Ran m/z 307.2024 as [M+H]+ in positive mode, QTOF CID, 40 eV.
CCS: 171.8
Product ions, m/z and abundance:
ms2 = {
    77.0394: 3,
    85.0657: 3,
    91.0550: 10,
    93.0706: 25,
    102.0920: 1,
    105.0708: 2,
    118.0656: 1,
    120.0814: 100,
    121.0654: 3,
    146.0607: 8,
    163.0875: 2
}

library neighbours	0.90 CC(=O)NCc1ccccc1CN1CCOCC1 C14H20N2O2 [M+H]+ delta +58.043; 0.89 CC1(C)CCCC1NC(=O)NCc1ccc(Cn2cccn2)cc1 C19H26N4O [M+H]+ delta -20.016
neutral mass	306.1943
formula	C17H26N2O3
diagnostic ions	91.0550 = benzyl/tropylium, 77.0394 = phenyl
smiles	CC(C)OCc1ccccc1CNC(=O)NC1(C)CCOC1
